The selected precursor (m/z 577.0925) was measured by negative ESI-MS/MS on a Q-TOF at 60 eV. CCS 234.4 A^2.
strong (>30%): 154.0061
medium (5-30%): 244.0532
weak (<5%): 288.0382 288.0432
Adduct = [2M-H]-
Formula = C15H12ClNO3
Precursor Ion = C30H23Cl2N2O6-
Fragments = 244.0532 C14H11ClNO-, 154.0061 C7H5ClNO-
Rdbe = 10
Smiles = O=C(O)c1cccc(CNC(=O)c2cccc(Cl)c2)c1
